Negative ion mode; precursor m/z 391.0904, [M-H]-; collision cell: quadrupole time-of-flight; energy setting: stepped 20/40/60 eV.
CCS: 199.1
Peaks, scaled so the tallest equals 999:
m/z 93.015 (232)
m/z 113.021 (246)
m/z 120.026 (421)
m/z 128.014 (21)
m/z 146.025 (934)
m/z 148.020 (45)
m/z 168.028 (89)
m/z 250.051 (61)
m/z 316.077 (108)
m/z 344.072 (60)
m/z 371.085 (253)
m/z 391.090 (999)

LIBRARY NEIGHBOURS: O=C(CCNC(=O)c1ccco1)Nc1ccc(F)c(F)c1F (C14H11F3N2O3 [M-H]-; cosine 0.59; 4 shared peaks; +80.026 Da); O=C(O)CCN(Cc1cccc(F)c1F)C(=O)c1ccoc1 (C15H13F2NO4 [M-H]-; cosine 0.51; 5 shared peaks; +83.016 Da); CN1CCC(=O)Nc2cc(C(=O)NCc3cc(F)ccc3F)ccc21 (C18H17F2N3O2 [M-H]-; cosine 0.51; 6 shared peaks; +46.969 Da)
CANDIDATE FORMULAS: C15H20ClF2N4O2P (-0.9 ppm), C22H14F2N2O3 (+1.1 ppm), C16H25Cl2F3OS (+5.5 ppm); 188 CHNOPSFCl formulas within 10 ppm
FORMULA: C22H14F2N2O3
RDBE: 16
SMILES: O=C(NCc1cc(F)ccc1F)c1cccc(N2C(=O)c3ccccc3C2=O)c1
